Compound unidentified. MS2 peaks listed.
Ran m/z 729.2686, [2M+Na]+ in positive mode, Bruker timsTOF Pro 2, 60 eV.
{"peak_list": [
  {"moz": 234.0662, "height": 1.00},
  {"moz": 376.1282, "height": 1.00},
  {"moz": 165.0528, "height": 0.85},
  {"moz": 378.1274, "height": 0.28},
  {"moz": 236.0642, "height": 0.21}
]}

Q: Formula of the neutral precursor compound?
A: C18H24ClNO4
Q: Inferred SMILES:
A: CC(C)(CC(=O)O)CC(=O)N1CCC(Oc2ccccc2Cl)CC1
